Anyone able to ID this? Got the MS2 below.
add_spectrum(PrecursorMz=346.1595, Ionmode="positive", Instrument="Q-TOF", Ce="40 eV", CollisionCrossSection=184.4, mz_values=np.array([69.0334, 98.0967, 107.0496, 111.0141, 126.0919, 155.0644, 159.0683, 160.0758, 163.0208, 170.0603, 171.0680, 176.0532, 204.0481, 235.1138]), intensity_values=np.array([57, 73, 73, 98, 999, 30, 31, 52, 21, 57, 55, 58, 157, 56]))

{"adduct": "[M+H]+", "formula": "C18H23N3O2S", "smiles": "CC(CN1CCCC1=O)NCc1csc(COc2ccccc2)n1", "name": "1-[2-({[2-(phenoxymethyl)-1,3-thiazol-4-yl]methyl}amino)propyl]pyrrolidin-2-one"}
